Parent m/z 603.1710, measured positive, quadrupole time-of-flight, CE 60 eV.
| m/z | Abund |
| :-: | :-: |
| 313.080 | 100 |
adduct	[2M+Na]+
formula	C14H14N2O5
precursor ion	C28H28N4NaO10+
